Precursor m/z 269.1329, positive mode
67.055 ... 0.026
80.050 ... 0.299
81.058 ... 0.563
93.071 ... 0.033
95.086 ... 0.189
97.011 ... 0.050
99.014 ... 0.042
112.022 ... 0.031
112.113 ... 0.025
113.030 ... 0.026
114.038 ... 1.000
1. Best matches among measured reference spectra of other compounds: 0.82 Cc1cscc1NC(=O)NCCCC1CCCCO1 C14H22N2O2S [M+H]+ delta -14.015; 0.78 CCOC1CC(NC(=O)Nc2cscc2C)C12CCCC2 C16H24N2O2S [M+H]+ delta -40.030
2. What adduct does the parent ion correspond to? [M+H]+
3. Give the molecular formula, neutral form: C13H20N2O2S
4. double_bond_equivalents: 5
5. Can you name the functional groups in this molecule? alcohol, urea, thiophene
6. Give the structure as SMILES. Cc1ccc(NC(=O)NCC2CCCCC2O)s1
7. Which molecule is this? 1-{[(1R,2S)-2-hydroxycyclohexyl]methyl}-3-(5-methylthiophen-2-yl)urea
8. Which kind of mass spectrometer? Bruker timsTOF Pro 2
9. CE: 40 eV
